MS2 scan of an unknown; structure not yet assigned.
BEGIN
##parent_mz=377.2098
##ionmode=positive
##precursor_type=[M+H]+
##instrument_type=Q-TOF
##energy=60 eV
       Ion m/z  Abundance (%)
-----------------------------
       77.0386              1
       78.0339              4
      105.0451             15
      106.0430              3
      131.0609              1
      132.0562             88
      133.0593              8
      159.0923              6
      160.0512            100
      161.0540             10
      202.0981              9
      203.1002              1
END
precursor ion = C21H25N6O+
fragments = 202.0981 C11H12N3O+; 160.0512 C8H6N3O+; 159.0923 C10H11N2+; 132.0562 C7H6N3+
formula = C21H24N6O
smiles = Cc1nc2c(cnn2C(C)C)cc1C(=O)NCCCc1nc2ccccc2[nH]1
